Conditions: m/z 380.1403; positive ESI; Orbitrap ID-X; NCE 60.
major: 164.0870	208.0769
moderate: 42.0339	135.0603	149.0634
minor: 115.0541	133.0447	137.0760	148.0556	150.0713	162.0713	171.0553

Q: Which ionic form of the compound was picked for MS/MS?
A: [M+H]+
Q: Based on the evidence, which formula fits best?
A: C21H18FN3O3
Q: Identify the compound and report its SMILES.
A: COC(=O)N1CCc2ccc(F)cc2C1C(=O)Nc1cccc2cccnc12
